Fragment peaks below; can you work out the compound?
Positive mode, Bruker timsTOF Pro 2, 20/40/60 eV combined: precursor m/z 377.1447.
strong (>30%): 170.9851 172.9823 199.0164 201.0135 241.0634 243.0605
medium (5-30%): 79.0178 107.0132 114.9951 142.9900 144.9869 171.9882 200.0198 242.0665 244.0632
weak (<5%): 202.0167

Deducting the [M+H]+ adduct from the precursor gives 377.1447 - 1.0073 = 376.1374 Da.
formula_candidates=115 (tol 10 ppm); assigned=C17H23ClF2N2O3; error=+2.4 ppm; rdbe=6
Breaking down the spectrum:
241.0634 C12H14ClO3+, loss of C5H10F2N2
199.0164 C9H8ClO3+, loss of C8H16F2N2
For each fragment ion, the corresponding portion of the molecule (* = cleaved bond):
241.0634 *C(=O)c1cc(Cl)c(OCCC)c(OCC)c1
199.0164 *Oc1c(Cl)cc(C(*)=O)cc1OCC
Note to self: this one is CCCOc1c(Cl)cc(C(=O)N2CCNCC2C(F)F)cc1OCC, C17H23ClF2N2O3.
